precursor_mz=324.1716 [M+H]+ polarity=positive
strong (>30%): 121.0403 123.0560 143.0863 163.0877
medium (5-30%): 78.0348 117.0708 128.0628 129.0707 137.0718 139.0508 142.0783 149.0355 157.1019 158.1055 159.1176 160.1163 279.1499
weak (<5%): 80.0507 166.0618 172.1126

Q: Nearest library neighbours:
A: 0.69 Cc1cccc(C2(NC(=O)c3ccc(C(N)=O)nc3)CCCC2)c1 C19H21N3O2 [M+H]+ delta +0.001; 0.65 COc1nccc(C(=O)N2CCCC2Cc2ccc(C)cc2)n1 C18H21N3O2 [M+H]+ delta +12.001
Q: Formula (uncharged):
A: C19H21N3O2
Q: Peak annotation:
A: 163.0877 C9H11N2O+, 143.0863 C11H11+, 129.0707 C10H9+, 123.0560 C6H7N2O+, 121.0403 C6H5N2O+
Q: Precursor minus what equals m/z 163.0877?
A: C10H11NO
Q: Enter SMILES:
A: CC(C)c1ccc2c(c1)C(NC(=O)c1ccc(C(N)=O)nc1)CC2
Q: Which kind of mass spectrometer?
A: Bruker timsTOF Pro 2
Q: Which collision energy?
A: 40 eV
